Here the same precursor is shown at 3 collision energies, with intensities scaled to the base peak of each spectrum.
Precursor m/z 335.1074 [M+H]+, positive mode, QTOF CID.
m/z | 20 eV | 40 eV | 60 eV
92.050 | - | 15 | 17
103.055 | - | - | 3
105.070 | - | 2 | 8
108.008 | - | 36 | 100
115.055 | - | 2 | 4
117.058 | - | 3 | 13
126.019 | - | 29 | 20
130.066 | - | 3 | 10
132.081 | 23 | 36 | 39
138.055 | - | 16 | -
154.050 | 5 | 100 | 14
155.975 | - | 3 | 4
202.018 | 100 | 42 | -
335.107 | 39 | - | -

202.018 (C7H8NO4S+) dominates at low energy and 108.008 (C5H2NO2+) at high energy.
{"formula": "C16H18N2O4S", "smiles": "CCn1cc(S(=O)(=O)N2CCc3ccccc3C2)cc1C(=O)O"}
